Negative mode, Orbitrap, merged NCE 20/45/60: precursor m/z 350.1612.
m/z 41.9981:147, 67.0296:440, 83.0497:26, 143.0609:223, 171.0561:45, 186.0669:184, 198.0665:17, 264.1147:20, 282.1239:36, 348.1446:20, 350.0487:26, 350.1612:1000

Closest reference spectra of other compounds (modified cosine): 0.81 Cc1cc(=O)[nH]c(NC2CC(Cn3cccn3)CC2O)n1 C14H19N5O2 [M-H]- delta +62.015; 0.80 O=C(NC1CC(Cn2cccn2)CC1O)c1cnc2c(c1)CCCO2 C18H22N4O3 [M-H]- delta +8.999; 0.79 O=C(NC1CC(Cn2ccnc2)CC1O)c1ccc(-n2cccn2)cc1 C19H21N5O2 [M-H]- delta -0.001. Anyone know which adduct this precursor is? [M-H]-. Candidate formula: C19H21N5O2. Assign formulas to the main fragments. 186.0669 C10H8N3O-; 171.0561 C10H7N2O-; 143.0609 C9H7N2-; 67.0296 C3H3N2-; 41.9981 CNO-. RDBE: 12. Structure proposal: n1ccc(-c2cccc(C(=O)NC3CC(Cn4cccn4)CC3O)c2)[nH]1.
